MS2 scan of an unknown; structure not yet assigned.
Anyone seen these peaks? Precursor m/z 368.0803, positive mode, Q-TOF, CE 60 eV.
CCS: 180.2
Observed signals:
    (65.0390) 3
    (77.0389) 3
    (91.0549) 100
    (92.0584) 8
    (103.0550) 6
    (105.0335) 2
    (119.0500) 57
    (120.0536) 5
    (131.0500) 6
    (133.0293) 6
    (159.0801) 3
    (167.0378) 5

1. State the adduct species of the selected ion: [M+H]+
2. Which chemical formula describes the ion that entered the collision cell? C19H15ClN3O3+
3. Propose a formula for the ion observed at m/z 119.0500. C8H7O+
4. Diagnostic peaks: 105.0335 = benzoyl; 91.0549 = benzyl/tropylium; 77.0389 = phenyl
5. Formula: C19H14ClN3O3
6. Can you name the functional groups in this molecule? lactone; amide; benzene ring; pyrazole; aryl chloride
7. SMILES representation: O=C1OC(C(=O)Nc2cc(Cl)ccc2-n2cccn2)Cc2ccccc21
